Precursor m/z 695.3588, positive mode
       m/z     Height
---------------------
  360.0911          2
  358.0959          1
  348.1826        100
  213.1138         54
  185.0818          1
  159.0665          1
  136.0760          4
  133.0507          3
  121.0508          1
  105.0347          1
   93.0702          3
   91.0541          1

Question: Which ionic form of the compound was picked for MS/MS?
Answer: [2M+H]+
Question: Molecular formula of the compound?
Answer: C20H21N5O
Question: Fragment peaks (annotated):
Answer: 348.1826 C20H22N5O+, 213.1138 C12H13N4+, 136.0760 C8H10NO+, 133.0507 C6H5N4+, 93.0702 C7H9+
Question: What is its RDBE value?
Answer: 13
Question: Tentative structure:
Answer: CN(C(=O)c1ccccc1)C1CC2CCC(C1)N2c1cnc(C#N)cn1
Question: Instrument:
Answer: Bruker timsTOF Pro 2
Question: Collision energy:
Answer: stepped 20/40/60 eV
Question: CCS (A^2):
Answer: 246.5
